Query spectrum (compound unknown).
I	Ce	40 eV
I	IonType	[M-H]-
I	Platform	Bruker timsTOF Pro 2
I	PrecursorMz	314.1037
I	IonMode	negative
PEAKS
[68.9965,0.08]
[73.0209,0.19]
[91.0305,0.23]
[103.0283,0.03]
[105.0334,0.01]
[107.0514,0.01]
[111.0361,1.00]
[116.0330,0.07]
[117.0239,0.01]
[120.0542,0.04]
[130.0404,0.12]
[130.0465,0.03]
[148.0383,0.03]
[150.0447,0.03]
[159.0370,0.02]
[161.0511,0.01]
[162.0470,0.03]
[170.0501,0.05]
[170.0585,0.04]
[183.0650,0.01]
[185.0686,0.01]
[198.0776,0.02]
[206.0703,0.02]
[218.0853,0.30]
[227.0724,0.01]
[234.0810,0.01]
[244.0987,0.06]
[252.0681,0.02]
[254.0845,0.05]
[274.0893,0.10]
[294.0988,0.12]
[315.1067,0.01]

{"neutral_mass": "315.1107", "fragments": "294.0988 C13H11F3N5-, 218.0853 C10H9FN5-, 130.0404 C7H4N3-, 111.0361 C5H4FN2-, 91.0305 C5H3N2-", "neutral_losses": "FH (hydrogen fluoride) to 294.0988", "formula": "C13H13F4N5", "rdbe": "8", "smiles": "Fc1cccc(NCc2nnc3n2CC(C(F)(F)F)CC3)n1", "name": "6-fluoro-N-{[6-(trifluoromethyl)-5H,6H,7H,8H-[1,2,4]triazolo[4,3-a]pyridin-3-yl]methyl}pyridin-2-amine"}
